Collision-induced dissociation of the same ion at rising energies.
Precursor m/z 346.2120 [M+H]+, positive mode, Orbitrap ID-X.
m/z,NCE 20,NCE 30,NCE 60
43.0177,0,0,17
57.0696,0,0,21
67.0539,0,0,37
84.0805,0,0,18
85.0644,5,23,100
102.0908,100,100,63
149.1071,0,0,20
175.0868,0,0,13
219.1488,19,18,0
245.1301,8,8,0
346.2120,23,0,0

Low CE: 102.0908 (C5H12NO+) most intense. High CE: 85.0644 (C5H9O+) most intense.
Fragments	219.1488 C13H19N2O+, 175.0868 C10H11N2O+, 149.1071 C9H13N2+, 102.0908 C5H12NO+, 85.0644 C5H9O+, 84.0805 C5H10N+, 67.0539 C5H7+, 57.0696 C4H9+
Formula	C19H27N3O3
Smiles	CC(C)C(=O)N1CCCc2ccc(NC(=O)NCC3CCCO3)cc21
